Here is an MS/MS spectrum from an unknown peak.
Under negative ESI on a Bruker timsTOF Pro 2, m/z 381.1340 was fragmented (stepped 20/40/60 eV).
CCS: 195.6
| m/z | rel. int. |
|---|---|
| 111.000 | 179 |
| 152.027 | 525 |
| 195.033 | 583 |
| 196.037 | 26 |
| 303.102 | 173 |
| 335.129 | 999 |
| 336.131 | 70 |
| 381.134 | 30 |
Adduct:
[M+HCOO]-
Formula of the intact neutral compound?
C16H21ClN4O2
Substance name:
1-[1-(4-chlorophenyl)-2-methoxyethyl]-3-[2-(1-methyl-1H-pyrazol-5-yl)ethyl]urea
Tentative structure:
O(C)CC(NC(=O)NCCc1ccnn1C)c1ccc(Cl)cc1
